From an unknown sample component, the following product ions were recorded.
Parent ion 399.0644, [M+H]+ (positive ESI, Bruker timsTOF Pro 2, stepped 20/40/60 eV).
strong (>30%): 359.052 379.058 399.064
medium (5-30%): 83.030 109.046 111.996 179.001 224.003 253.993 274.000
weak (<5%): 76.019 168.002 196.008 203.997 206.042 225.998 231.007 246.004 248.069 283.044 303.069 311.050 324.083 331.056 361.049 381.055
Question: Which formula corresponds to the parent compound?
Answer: C17H11ClF4N4O
Question: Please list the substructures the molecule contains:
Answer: amide, benzene ring, pyridine, pyrazole, trifluoromethyl, aryl fluoride, aryl chloride
Question: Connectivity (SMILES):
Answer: Cc1ccc(F)c(NC(=O)c2cnn(-c3ncccc3Cl)c2C(F)(F)F)c1
